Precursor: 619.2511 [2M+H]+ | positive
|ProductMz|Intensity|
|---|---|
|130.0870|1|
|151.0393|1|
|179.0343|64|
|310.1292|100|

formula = C15H19NO6
rdbe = 7
groups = carboxylic acid; amide; methoxy; benzene ring; pyrrolidine
smiles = COC1CN(C(=O)c2cccc(OCC(=O)O)c2)CC1OC
instrument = Bruker timsTOF Pro 2
collision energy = 20/40/60 eV combined
ccs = 234.2
